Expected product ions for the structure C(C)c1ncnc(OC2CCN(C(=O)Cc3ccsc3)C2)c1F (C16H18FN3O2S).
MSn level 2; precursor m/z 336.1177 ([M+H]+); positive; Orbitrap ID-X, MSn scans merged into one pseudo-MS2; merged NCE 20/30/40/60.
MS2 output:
dominant, 30-100%: 70.065 [C4H8N+]; 97.010 [C5H5S+]; 143.061 [C6H8FN2O+]. intermediate, 5-30%: 42.034 [C2H4N+]; 44.979; 53.039 [C4H5+]; 116.051; 190.043; 194.064; 294.099; 308.097.
